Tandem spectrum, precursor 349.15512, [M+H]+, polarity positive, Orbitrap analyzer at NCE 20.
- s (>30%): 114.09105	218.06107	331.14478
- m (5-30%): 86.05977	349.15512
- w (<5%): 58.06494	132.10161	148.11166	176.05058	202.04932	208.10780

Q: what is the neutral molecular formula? C18H21FN2O4
Give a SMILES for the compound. O=C(CCc1ncc(-c2ccccc2F)o1)N1CCOCC1CCO
